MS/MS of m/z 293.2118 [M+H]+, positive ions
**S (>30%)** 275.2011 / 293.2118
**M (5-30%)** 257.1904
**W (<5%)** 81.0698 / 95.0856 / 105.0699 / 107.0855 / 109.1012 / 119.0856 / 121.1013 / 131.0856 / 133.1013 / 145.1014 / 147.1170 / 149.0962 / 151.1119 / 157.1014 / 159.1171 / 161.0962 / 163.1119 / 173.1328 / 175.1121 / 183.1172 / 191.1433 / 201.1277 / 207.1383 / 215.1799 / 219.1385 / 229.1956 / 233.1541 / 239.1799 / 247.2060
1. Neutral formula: C18H28O3
2. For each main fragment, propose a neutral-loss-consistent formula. 275.2011 C18H27O2+, 257.1904 C18H25O+, 247.2060 C17H27O+, 219.1385 C14H19O2+, 147.1170 C11H15+, 133.1013 C10H13+
3. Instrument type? Orbitrap ID-X
4. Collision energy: NCE 20%
